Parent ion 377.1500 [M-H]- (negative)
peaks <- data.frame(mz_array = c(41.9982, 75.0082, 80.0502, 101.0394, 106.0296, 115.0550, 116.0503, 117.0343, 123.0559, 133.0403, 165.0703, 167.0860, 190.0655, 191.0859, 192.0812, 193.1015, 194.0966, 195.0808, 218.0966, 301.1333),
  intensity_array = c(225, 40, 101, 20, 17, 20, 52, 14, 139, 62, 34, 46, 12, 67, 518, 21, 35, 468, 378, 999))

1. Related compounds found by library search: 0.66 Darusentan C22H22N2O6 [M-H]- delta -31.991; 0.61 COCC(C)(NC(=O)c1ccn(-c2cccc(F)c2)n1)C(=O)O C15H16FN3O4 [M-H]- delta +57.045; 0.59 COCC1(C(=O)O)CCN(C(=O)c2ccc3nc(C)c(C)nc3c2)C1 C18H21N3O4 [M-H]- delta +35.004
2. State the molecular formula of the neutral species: C22H22N2O4
3. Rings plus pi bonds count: 13
4. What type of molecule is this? Benzene and substituted derivatives / Diphenylmethanes
5. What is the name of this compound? Ambrisentan
6. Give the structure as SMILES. COC(c1ccccc1)(c1ccccc1)C(Oc1nc(C)cc(C)n1)C(=O)O
7. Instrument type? Orbitrap ID-X, MSn scans merged into one pseudo-MS2
8. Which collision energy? merged NCE 15/20/40/60
